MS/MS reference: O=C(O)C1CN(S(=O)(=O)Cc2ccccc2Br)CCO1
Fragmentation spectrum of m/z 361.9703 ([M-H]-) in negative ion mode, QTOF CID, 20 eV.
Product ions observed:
masses = np.array([361.9704, 130.0511, 317.9802, 273.9540, 282.0133, 166.0205])
heights = np.array([100, 45, 22, 12, 3, 2])
CCS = 164.2
